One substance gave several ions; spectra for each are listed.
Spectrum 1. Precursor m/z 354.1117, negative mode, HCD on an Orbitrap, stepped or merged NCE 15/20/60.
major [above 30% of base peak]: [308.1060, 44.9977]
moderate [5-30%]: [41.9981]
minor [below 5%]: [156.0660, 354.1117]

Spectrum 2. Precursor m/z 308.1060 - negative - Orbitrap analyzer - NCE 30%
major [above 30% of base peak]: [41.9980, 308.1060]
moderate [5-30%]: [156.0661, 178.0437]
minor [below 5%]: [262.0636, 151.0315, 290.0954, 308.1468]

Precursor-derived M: 309.1135 from 354.1117 as [M+HCOO]-, 309.1133 from 308.1060 as [M-H]-.
1. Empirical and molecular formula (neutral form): C16H20ClNO3
2. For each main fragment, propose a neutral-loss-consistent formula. from the [M+HCOO]- precursor, 308.1060 C16H19ClNO3-; 41.9981 CNO-
3. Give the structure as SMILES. O=C(NCC1(O)CCOCC1)C1(c2ccc(Cl)cc2)CC1
